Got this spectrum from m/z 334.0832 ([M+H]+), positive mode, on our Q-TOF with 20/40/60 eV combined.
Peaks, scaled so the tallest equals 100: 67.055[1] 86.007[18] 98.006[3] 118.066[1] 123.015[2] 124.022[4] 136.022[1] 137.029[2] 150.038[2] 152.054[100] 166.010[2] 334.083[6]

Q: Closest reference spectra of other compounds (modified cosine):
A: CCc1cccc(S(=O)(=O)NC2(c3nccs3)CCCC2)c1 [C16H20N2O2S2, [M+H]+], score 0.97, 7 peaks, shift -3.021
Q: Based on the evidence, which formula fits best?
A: C16H13F2N3OS
Q: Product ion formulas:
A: 124.022 C6H6NS+
Q: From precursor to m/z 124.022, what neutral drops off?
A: C10H8F2N2O
Q: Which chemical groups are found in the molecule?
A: amide; nitrile; benzene ring; thiazole; aryl fluoride
Q: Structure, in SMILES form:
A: N#Cc1cc(F)c(C(=O)NC2(c3nccs3)CCCC2)c(F)c1
